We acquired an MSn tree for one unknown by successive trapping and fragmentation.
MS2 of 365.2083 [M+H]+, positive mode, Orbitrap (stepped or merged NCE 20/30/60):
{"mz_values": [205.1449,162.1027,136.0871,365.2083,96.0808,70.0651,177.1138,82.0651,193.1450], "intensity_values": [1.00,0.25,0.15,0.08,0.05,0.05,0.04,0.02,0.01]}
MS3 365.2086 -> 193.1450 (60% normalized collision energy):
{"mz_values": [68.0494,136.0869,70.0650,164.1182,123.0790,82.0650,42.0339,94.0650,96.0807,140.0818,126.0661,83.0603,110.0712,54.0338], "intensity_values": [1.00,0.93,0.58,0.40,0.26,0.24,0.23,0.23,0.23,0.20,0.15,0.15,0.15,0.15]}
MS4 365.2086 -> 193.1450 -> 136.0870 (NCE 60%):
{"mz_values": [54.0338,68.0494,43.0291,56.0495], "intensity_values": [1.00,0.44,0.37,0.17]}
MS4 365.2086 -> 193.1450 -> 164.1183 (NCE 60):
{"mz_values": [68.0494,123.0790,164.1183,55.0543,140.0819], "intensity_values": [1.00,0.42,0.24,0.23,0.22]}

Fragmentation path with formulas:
C20H25N6O+ -(C10H8N2O)-> C10H17N4+ -(C3H7N)-> C7H10N3+
C20H25N6O+ -(C10H8N2O)-> C10H17N4+ -(CH3N)-> C9H14N3+
Formula: C20H24N6O
Smiles: o1nc(-c2ccccc2)nc1CCN1CCCC(c2n[nH]c(C3CC3)n2)C1
